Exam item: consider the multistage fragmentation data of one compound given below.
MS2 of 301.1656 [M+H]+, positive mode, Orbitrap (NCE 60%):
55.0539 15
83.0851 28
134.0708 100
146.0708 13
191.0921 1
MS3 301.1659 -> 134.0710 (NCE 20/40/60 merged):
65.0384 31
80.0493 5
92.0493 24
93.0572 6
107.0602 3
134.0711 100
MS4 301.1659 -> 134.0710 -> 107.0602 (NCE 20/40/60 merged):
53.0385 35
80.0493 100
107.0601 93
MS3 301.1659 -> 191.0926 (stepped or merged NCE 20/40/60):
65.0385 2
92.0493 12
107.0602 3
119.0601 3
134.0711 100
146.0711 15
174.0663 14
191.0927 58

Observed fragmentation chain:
C16H21N4O2+ -(C9H13NO2)-> C7H8N3+ -(CHN)-> C6H7N2+
C16H21N4O2+ -(C7H10O)-> C9H11N4O+
1. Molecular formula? C16H20N4O2
2. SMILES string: O=C(CNC(=O)C1CCCCC1)Nc1nc2ccccc2[nH]1
